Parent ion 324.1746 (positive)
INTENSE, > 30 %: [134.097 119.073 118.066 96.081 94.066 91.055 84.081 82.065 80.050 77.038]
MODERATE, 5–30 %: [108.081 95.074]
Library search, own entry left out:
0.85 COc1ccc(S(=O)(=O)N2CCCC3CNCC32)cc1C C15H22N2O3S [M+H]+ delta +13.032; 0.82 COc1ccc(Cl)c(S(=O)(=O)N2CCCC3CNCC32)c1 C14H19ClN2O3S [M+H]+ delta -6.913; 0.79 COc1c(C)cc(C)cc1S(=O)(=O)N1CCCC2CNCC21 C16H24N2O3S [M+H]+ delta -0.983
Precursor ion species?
[M+H]+
Candidate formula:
C16H25N3O2S
Major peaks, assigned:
118.066 C8H8N+, 96.081 C6H10N+, 94.066 C6H8N+
Structure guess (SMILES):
Cc1ccc(S(=O)(=O)N2CCCC3CNCC32)cc1N(C)C
What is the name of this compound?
5-[(4aS,7aS)-octahydro-1H-pyrrolo[3,4-b]pyridine-1-sulfonyl]-N,N,2-trimethylaniline
Which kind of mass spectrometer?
Bruker timsTOF Pro 2
Energy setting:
60 eV
CCS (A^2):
179.8
